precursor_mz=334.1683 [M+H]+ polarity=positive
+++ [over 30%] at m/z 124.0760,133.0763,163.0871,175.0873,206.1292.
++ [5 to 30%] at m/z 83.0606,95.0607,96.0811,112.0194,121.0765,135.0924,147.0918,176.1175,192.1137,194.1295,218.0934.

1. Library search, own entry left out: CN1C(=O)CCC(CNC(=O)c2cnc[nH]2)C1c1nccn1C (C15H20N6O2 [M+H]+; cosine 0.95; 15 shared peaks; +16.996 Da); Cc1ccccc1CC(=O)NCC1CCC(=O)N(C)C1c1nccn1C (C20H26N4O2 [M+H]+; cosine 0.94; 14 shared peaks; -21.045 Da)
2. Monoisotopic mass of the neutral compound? 333.1601
3. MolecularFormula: C16H20FN5O2
4. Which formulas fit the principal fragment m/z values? 206.1292 C11H16N3O+, 192.1137 C10H14N3O+, 163.0871 C9H11N2O+, 133.0763 C8H9N2+, 124.0760 C7H10NO+, 121.0765 C7H9N2+, 96.0811 C6H10N+, 83.0606 C4H7N2+
5. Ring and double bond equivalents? 9
6. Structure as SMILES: CN1C(=O)CCC(CNC(=O)c2cc(F)c[nH]2)C1c1nccn1C
7. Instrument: Bruker timsTOF Pro 2
8. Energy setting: 40 eV
9. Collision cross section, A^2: 178.1
